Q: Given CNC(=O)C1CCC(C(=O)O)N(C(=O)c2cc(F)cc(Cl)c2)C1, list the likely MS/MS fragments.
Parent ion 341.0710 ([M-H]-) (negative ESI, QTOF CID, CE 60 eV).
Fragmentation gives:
ms2:
  - [110.0602, 1.000, "C6H8NO-"]
  - [112.0750, 0.295, "C6H10NO-"]
  - [117.0437, 0.694]
  - [220.0546, 0.212]
